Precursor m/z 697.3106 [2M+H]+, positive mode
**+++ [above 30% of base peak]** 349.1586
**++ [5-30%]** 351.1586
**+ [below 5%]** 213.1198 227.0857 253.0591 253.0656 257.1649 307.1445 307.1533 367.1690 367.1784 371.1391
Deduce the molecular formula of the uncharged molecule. C18H24N2O3S. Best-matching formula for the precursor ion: C36H49N4O6S2+. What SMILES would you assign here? Cc1ccc(NC(=O)CC2=CCCCC2)cc1N1CCCS1(=O)=O. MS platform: Bruker timsTOF Pro 2. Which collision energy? 40 eV. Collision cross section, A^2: 257.6.
